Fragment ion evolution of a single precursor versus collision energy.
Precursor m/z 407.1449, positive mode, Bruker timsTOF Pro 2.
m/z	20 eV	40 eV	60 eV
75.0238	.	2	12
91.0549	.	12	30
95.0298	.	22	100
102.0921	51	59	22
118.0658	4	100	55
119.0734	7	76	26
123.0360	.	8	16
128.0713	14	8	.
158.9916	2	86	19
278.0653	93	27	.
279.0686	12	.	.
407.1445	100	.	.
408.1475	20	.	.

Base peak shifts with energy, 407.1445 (C20H24FN2O4S+) first, then 95.0298 (C6H4F+) at the top of the ramp.
1. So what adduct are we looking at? [M+H]+
2. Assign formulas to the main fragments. 278.0653 C14H13FNO2S+; 158.9916 C6H4FO2S+; 128.0713 C6H10NO2+; 119.0734 C8H9N+; 102.0921 C5H12NO+; 95.0298 C6H4F+
3. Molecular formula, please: C20H23FN2O4S
4. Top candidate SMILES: CC1CN(C(=O)C(Cc2ccccc2)NS(=O)(=O)c2ccccc2F)CCO1
